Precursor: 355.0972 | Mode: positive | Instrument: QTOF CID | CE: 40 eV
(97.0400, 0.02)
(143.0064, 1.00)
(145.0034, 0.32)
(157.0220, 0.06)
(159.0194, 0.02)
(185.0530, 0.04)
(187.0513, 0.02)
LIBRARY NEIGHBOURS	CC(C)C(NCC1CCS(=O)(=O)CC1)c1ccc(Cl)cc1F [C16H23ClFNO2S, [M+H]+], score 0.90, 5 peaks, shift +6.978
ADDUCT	[M+H]+
NEUTRAL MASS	354.0895
FORMULA	C15H16ClFN4O3
FRAGMENTS	185.0530 C10H11ClF+, 143.0064 C7H5ClF+
SMILES	C(NC(=O)Cn1cc(C(=O)O)nn1)(c1ccc(Cl)cc1F)C(C)C
